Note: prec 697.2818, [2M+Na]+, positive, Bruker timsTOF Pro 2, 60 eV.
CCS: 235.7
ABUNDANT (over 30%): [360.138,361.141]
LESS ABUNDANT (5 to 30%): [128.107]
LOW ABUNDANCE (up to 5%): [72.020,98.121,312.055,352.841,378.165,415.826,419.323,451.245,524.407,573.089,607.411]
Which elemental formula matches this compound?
C16H23N3O3S
Formula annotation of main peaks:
128.107 C7H14NO+
SMILES:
N1(C)CC(OC)CC1CN(C)S(=O)(=O)c1cc(C#N)ccc1C
